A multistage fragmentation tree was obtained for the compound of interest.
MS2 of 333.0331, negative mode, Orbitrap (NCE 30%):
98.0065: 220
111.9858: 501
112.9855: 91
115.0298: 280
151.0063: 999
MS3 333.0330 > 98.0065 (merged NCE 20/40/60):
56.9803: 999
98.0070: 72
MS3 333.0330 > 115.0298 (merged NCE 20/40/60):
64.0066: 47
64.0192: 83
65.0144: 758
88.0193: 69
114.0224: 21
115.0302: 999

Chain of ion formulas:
C13H10ClN6OS- -(C9H6ClN5O)-> C4H4NS-
Adduct: [M-H]-
Formula: C13H11ClN6OS
Smiles: Cc1ncc(CNC(=O)c2ccc(-n3cnnn3)cc2Cl)s1
